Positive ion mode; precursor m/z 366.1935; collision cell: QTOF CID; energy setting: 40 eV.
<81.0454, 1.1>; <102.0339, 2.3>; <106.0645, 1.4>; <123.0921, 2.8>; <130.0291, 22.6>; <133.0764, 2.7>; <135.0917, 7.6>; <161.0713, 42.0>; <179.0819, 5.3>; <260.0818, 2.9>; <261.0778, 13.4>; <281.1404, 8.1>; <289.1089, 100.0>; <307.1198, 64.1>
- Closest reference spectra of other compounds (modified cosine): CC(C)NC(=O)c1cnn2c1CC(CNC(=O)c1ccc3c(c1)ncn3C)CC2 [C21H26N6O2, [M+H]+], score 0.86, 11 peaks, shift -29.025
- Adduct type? [M+H]+
- Candidate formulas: C18H28N3O3P (-1.7 ppm), C20H23N5O2 (+2.9 ppm), C12H24F5N5O2 (+3.3 ppm), C15H29FN3O4P (-4.8 ppm); 39 CHNOPSFCl formulas within 10 ppm
- State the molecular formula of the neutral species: C20H23N5O2
- Structural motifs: amide; nitrile; benzene ring; pyrazole
- Assigned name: 5-{[(4-cyanophenyl)formamido]methyl}-N-(propan-2-yl)-4H,5H,6H,7H-pyrazolo[1,5-a]pyridine-3-carboxamide
- What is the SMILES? CC(C)NC(=O)c1cnn2c1CC(CNC(=O)c1ccc(C#N)cc1)CC2
